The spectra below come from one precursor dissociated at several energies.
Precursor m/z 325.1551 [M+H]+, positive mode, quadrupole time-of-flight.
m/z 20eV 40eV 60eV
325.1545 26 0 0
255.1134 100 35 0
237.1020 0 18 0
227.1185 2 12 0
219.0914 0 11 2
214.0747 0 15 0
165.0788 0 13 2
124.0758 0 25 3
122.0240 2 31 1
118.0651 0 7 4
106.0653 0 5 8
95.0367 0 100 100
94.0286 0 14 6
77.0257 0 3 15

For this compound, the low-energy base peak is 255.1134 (C15H15N2O2+) and the high-energy base peak is 95.0367 (C5H5NO+).
Fragments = 255.1134 C15H15N2O2+, 237.1020 C15H13N2O+, 227.1185 C14H15N2O+, 219.0914 C15H11N2+, 214.0747 C12H10N2O2+, 165.0788 C9H11NO2+, 124.0758 C7H10NO+, 122.0240 C6H4NO2+
Formula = C19H20N2O3
Smiles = C=CCN(C(=O)c1ccnc(OC2CCOC2)c1)c1ccccc1
Name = 2-(oxolan-3-yloxy)-N-phenyl-N-(prop-2-en-1-yl)pyridine-4-carboxamide
